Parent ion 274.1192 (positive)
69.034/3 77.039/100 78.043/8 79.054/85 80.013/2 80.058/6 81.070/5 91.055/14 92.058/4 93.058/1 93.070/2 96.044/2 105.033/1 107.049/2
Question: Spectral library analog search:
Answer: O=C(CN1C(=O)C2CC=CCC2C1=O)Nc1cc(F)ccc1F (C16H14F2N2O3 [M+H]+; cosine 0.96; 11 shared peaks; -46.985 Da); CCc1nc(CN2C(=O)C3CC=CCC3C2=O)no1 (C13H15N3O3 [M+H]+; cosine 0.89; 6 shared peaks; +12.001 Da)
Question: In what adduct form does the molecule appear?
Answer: [M+H]+
Question: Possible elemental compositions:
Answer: C14H15N3O3 (+2.1 ppm), C12H17F2N3S (+2.9 ppm), C11H22ClF2NS (-3.8 ppm); 24 CHNOPSFCl formulas within 10 ppm
Question: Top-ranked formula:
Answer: C14H15N3O3
Question: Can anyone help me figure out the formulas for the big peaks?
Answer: 91.055 C7H7+; 81.070 C6H9+; 79.054 C6H7+; 77.039 C6H5+
Question: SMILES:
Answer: O=C1C2CC=CCC2C(=O)N1Cc1noc(C2CC2)n1
Question: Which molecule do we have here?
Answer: 2-[(5-cyclopropyl-1,2,4-oxadiazol-3-yl)methyl]-2,3,3a,4,7,7a-hexahydro-1H-isoindole-1,3-dione
Question: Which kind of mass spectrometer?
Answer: Bruker timsTOF Pro 2
Question: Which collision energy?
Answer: 60 eV
Question: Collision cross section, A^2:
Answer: 161.2
